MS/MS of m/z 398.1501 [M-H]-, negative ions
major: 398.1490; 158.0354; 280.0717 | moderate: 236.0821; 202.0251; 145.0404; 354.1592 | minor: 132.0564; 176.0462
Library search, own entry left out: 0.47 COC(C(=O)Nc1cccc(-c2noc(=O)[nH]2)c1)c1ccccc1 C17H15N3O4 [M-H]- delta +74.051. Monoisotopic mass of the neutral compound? 399.1583. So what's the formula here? C24H21N3O3. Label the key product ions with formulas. 280.0717 C15H10N3O3-, 236.0821 C14H10N3O-, 158.0354 C8H4N3O-. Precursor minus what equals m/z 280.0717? C9H10. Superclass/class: Organoheterocyclic compounds > Benzimidazoles. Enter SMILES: O=C(O)c1ccc2c(c1)nc(NC(=O)c1ccccc1)n2CCCc1ccccc1. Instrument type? Orbitrap ID-X. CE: NCE 20/45/60 merged.
